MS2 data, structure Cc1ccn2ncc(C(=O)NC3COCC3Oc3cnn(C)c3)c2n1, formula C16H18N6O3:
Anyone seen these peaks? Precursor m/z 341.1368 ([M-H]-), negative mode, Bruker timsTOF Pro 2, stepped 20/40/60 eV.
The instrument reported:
82.0316 7
97.0418 13
104.0511 3
105.0450 4
132.0217 2
132.0567 29
213.0785 4
243.0894 100
243.1299 4
282.0822 3
341.1375 88
Ion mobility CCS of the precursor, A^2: 173.9
